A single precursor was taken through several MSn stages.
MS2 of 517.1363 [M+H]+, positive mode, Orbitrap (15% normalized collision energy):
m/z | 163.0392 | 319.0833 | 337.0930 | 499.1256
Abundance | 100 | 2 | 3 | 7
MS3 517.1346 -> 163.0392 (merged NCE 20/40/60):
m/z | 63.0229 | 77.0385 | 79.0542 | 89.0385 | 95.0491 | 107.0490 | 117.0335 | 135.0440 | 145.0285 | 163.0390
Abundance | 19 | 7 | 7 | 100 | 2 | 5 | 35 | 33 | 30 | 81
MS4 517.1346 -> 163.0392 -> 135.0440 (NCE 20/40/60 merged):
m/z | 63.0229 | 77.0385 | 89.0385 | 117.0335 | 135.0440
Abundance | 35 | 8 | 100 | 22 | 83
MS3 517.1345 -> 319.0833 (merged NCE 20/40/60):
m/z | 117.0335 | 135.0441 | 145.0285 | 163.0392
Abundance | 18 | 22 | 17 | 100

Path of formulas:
C25H25O12+ -(C16H18O9)-> C9H7O3+ -(CO)-> C8H7O2+
C25H25O12+ -(C9H10O5)-> C16H15O7+
formula: C25H24O12
class: Alcohols and polyols
smiles: O=C(C=Cc1ccc(O)c(O)c1)OC1CC(O)(C(=O)O)CC(O)C1OC(=O)C=Cc1ccc(O)c(O)c1
